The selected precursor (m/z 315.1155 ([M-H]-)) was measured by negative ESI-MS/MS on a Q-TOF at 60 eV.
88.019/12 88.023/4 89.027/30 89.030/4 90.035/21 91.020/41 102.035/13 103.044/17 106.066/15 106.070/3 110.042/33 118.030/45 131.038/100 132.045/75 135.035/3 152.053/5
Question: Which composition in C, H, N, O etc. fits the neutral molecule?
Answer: C17H17FN2O3
Question: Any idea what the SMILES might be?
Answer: COCc1ccc(NC(=O)c2ccc(F)c(NC(C)=O)c2)cc1
